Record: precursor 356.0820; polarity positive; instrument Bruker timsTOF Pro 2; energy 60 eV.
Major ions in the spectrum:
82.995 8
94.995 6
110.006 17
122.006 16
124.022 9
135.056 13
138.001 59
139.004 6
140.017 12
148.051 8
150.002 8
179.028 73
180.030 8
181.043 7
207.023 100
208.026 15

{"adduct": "[M+H]+", "formula": "C16H13N5O3S", "groups": "amide; benzene ring; thiophene; imidazole; pyrimidine", "smiles": "[nH]1c(=O)[nH]c2ccc(NC(=O)c3sc4ncn(C)c(=O)c4c3C)cc12"}
